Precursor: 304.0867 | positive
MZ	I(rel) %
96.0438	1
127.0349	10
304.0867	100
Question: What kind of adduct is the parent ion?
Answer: [M+H]+
Question: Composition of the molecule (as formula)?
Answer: C13H10F5N3
Question: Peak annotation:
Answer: 127.0349 C7H5F2+
Question: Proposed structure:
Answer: Cc1nc(NCc2c(F)cccc2F)cc(C(F)(F)F)n1
Question: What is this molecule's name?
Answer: N-[(2,6-difluorophenyl)methyl]-2-methyl-6-(trifluoromethyl)pyrimidin-4-amine
Question: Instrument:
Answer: Orbitrap ID-X
Question: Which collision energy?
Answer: NCE 20%
